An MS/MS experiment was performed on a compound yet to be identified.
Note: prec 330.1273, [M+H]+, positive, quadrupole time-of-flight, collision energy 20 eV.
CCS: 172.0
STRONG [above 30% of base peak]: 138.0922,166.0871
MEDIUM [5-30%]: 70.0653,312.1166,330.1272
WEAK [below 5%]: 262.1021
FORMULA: C17H19N3O2S
GROUPS: amide, benzene ring, pyrrolidine, thiazole
SMILES: c1(CNC(=O)C2CCCN2C(=O)C2CC2)nc2ccccc2s1
